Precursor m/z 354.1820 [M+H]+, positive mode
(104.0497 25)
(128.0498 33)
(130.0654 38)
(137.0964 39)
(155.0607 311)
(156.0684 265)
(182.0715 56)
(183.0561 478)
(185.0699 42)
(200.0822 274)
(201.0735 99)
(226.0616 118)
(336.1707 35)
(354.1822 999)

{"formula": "C20H23N3O3", "precursor_ion": "C20H24N3O3+", "groups": "carboxylic acid; amide; pyridine", "smiles": "O=C(NC1CCCCCCC1C(=O)O)c1ccc(-c2ccccn2)nc1", "instrument": "Bruker timsTOF Pro 2", "collision_energy": "20/40/60 eV combined", "ccs": "192.4"}
